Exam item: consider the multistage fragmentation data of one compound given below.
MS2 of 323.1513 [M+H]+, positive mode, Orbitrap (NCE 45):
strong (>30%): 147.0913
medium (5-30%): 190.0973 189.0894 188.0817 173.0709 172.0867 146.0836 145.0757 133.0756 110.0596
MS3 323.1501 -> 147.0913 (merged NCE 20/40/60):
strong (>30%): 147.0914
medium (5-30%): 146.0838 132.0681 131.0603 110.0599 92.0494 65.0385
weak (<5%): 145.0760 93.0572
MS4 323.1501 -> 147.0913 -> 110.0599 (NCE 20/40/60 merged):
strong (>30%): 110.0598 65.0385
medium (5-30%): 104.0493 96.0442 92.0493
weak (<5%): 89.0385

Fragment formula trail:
C18H19N4O2+ -(C9H8N2O2)-> C9H11N2+
Formula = C18H18N4O2
Smiles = COc1ccccc1C=NNC(=O)c1c(C)nc2ccc(C)cn12
